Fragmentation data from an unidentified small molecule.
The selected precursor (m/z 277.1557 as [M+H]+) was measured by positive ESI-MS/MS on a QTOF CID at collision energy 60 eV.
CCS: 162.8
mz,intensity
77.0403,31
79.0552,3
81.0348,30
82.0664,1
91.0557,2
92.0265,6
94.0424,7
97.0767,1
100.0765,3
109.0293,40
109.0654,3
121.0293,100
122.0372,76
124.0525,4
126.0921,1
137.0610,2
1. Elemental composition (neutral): C15H20N2O3
2. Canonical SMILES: CCN(CC(C)C#N)C(=O)COc1ccccc1OC
